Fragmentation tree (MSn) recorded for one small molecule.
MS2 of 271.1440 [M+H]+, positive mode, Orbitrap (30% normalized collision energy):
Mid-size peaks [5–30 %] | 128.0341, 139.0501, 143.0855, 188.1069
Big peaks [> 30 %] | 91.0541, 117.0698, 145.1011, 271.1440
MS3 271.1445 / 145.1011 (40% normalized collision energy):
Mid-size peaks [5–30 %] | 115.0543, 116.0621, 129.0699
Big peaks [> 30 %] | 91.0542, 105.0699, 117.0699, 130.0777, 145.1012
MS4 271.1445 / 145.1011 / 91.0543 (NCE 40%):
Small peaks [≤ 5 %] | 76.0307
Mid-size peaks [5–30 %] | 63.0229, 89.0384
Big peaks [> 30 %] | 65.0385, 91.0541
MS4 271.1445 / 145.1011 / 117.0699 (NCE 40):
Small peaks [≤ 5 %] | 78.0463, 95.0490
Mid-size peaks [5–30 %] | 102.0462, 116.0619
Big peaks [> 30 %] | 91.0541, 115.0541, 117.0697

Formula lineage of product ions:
C16H19N2O2+, minus C5H6N2O2 gives C11H13+, minus C4H6 gives C7H7+
C16H19N2O2+, minus C5H6N2O2 gives C11H13+, minus C2H4 gives C9H9+
Which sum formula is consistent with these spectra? C16H18N2O2
Elucidated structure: c1(CC2CCN(C(=O)c3cc(C)on3)C2)ccccc1
